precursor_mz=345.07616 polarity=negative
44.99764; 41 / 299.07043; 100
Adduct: [M+HCOO]-
Candidate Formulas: C15H13ClN4O (+0.6 ppm), C7H17ClN6O3S (+2.7 ppm), C13H17FN2OS2 (+4.4 ppm); 27 CHNOPSFCl formulas within 5 ppm
Formula: C15H13ClN4O
Precursor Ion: C16H14ClN4O3-
Fragments: 299.07043 C15H12ClN4O-
Name: 3-CHLORO-N-[(1-METHYL-1H-1,2,3-BENZOTRIAZOL-5-YL)METHYL]BENZAMIDE
Smiles: Cn1nnc2cc(CNC(=O)c3cccc(Cl)c3)ccc21
Instrument: Orbitrap ID-X
Collision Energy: NCE 20
